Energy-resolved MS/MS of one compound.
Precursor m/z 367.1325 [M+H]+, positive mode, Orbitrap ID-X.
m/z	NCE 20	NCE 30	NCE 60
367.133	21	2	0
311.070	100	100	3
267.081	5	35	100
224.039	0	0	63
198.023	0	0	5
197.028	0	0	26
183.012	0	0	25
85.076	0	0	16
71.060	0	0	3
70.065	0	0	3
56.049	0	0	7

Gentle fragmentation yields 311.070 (C13H13ClFN4O2+) as the main ion, while stronger fragmentation makes 267.081 (C12H13ClFN4+) the main ion.
FRAGMENTS	311.070 C13H13ClFN4O2+; 267.081 C12H13ClFN4+; 224.039 C10H8ClFN3+; 183.012 C8H5ClFN2+; 85.076 C4H9N2+
FORMULA	C17H20ClFN4O2
SMILES	CC(C)(C)OC(=O)N1CCN(c2ncnc3c(F)cc(Cl)cc23)CC1
